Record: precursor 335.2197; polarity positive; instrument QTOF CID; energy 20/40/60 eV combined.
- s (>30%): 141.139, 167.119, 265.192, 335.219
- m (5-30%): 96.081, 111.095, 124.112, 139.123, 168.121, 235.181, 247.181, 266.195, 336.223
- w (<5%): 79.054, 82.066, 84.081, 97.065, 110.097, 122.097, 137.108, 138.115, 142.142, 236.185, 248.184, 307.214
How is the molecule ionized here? [M+H]+
Anyone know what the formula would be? C16H26N6O2
What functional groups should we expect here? amide, tertiary amine, piperazine, pyrrolidine
Which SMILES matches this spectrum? CC1CN2CCCC2CN1C(=O)CC1(n2cnnn2)CCOCC1
